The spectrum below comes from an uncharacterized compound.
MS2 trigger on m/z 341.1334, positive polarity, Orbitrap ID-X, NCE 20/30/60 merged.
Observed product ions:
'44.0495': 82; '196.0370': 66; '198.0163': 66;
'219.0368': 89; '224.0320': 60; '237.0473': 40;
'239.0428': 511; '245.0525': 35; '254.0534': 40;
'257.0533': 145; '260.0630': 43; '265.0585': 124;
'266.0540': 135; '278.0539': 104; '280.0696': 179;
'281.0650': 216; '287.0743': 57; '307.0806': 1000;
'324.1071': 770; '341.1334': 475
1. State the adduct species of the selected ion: [M+H]+
2. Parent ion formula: C14H16F3N6O+
3. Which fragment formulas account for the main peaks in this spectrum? 324.1071 C14H13F3N5O+; 307.0806 C14H10F3N4O+; 287.0743 C14H9F2N4O+; 281.0650 C12H8F3N4O+; 280.0696 C13H9F3N3O+; 278.0539 C13H7F3N3O+; 266.0540 C12H7F3N3O+; 44.0495 C2H6N+
4. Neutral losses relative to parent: H3N (ammonia) to 324.1071
5. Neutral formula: C14H15F3N6O
6. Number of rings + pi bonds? 9
7. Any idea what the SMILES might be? FC(F)(F)c1cccc(Nc2nc(NCCN)ncc2C(N)=O)c1
8. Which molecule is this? Syk Inhibitor II
